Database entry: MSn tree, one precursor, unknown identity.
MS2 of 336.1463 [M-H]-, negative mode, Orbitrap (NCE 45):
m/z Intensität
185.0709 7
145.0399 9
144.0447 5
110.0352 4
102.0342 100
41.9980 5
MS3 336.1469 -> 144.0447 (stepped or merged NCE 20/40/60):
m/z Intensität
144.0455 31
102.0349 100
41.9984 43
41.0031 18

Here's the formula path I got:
C18H18N5O2- -(C9H12N4O)-> C9H6NO-
Question: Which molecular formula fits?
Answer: C18H19N5O2
Question: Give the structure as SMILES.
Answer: CCOc1nccnc1N1CCC(NC(=O)c2ccc(C#N)cc2)C1
Question: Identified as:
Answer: 4-CYANO-N-[1-(3-ETHOXYPYRAZIN-2-YL)PYRROLIDIN-3-YL]BENZAMIDE
